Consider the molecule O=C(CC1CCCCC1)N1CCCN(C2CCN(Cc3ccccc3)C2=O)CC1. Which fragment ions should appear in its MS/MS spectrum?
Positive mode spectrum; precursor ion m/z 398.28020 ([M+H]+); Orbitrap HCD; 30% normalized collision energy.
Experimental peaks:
127.12282 3
182.15396 14
217.13376 4
231.14943 4
251.21197 6
274.19159 100
398.28021 21
